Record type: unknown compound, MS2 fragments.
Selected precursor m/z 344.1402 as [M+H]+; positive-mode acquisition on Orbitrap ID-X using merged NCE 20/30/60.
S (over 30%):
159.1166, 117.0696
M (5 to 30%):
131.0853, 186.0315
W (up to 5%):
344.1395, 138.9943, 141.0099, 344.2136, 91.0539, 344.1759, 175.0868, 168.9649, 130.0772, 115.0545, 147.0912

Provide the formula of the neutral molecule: C20H22ClNO2
What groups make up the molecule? amide, benzene ring, aryl chloride
Write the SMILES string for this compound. CC(NC(=O)COc1ccc(Cl)cc1)c1ccc2c(c1)CCCC2
